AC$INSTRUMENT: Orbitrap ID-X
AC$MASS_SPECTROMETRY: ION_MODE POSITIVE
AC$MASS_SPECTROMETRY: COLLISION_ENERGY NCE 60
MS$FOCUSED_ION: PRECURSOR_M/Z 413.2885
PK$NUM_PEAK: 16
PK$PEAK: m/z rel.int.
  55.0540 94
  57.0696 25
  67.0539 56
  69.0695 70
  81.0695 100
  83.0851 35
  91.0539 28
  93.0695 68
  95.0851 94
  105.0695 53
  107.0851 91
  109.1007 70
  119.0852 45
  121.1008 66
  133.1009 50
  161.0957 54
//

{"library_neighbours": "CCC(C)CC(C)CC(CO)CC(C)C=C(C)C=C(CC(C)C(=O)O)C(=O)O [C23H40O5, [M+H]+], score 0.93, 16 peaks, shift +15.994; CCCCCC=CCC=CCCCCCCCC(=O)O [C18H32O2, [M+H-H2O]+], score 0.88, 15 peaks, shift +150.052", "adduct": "[M+H]+", "formula": "C23H40O6", "fragments": "95.0851 C7H11+; 81.0695 C6H9+; 55.0540 C4H7+", "smiles": "CC(=CC(C)CC(CO)CC(C)CC(C)C(C)O)C=C(CC(C)C(=O)O)C(=O)O"}
